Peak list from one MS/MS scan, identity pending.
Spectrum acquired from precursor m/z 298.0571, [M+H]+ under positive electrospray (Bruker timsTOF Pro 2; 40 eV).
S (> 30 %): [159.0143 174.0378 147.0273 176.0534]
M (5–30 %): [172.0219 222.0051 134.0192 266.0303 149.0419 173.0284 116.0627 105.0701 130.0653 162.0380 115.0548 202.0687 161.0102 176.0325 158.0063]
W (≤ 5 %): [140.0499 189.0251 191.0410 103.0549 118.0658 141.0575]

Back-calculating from [M+H]+, 298.0571 - 1.0073 yields a neutral mass of 297.0498 Da.
A 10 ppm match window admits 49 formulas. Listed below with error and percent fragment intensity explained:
C11H9F2N5OS +0.8 ppm, 99%
C13H15NO3S2 +1.6 ppm, 100%
C8H10F3N5O2S -3.1 ppm, 100%
C10H8FN5O5 -3.8 ppm, 99%
Coverage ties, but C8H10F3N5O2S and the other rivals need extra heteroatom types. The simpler C13H15NO3S2 is right (+1.6 ppm; RDBE 7).
Peak-by-peak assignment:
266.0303 C12H12NO2S2+, loss of methanol (CH4O)
222.0051 C10H8NOS2+, loss of C3H8O2
176.0534 C10H10NS+, loss of C3H6O3S
174.0378 C10H8NS+, loss of C3H8O3S
172.0219 C10H6NS+, loss of C3H10O3S
162.0380 C9H8NS+, loss of C4H8O3S
158.0063 C9H4NS+, loss of C4H12O3S
Substructures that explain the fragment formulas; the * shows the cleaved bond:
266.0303 *CCS(=O)(=O)c1nc(-c2ccc(C)cc2)cs1
176.0534 *c1nc(-c2ccc(C)cc2)cs1
174.0378 *c1nc(-c2ccc(C)cc2)cs1
172.0219 *c1nc(-c2ccc(C)cc2)cs1
Taken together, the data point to 2-(2-methoxyethanesulfonyl)-4-(4-methylphenyl)-1,3-thiazole (C13H15NO3S2; n1c(-c2ccc(C)cc2)csc1S(=O)(=O)CCOC).
